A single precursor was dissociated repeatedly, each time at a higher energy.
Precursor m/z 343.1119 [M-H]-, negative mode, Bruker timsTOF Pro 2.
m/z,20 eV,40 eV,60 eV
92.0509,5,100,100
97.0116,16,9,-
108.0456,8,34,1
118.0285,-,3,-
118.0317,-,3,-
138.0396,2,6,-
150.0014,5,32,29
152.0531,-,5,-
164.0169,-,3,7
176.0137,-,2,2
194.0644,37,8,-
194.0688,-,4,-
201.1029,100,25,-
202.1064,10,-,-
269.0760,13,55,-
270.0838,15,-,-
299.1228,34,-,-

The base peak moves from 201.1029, C12H13N2O-, at the lowest energy to 92.0509, C6H6N-, at the highest.
1. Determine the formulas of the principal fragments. 299.1228 C17H19N2OS-, 270.0838 C15H14N2OS-, 269.0760 C15H13N2OS-, 201.1029 C12H13N2O-, 194.0644 C10H12NOS-, 150.0014 C7H4NOS-, 108.0456 C6H6NO-, 97.0116 C5H5S-
2. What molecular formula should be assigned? C18H20N2O3S
3. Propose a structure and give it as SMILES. CCN(Cc1ccsc1C(=O)O)C1CCN(c2ccccc2)C1=O
